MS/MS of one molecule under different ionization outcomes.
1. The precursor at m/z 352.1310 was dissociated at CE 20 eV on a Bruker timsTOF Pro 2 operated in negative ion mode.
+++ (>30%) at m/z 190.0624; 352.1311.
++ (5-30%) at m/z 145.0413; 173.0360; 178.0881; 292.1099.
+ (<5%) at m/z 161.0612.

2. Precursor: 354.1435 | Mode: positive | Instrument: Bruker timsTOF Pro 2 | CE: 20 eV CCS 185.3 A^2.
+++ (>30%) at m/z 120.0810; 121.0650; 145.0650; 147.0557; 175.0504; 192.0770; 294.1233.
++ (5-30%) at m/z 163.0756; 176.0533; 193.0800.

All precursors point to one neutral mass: 353.1383 from 352.1310 as [M-H]-; 353.1362 from 354.1435 as [M+H]+.
Molecular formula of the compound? C19H19N3O4. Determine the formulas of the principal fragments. from the [M-H]- precursor, 292.1099 C17H14N3O2-; 190.0624 C9H8N3O2-; 178.0881 C10H12NO2-; 173.0360 C9H5N2O2-; 145.0413 C8H5N2O-. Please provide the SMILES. Cc1ccccc1C(CC(=O)O)NC(=O)Cn1c(=O)[nH]c2ccccc21. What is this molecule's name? 3-(2-methylphenyl)-3-[2-(2-oxo-2,3-dihydro-1H-1,3-benzodiazol-1-yl)acetamido]propanoic acid.
